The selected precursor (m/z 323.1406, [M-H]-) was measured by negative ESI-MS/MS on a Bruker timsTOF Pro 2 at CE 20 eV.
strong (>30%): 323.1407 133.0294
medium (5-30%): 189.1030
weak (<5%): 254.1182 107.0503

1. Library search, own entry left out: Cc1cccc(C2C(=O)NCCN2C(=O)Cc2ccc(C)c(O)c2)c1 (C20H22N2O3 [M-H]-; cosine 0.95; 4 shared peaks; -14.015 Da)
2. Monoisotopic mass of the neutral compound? 324.1474
3. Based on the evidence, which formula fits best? C19H20N2O3
4. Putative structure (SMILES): N1CCN(C(=O)Cc2cccc(O)c2)C(c2ccccc2C)C1=O
